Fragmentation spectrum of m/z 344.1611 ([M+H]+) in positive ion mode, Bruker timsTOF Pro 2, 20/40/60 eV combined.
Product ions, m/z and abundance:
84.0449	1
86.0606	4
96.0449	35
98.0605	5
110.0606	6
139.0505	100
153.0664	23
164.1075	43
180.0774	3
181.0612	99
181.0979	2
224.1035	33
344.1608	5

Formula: C18H21N3O4
Which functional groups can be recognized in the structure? amide, benzene ring, morpholine, pyrimidine
Can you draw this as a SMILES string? Cc1[nH]c(=O)[nH]c(=O)c1CCC(=O)N1CCOCC1c1ccccc1
